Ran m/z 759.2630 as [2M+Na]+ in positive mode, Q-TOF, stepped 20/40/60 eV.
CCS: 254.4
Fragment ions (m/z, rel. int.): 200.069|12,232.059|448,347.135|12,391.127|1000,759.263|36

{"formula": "C20H20N2O5", "precursor_ion": "C40H40N4NaO10+", "groups": "carboxylic acid; amide; methoxy; benzene ring", "smiles": "COc1cccc(C(=O)NCC(=O)N2CCc3ccccc3C2C(=O)O)c1", "name": "2-{2-[(3-methoxyphenyl)formamido]acetyl}-1,2,3,4-tetrahydroisoquinoline-1-carboxylic acid"}
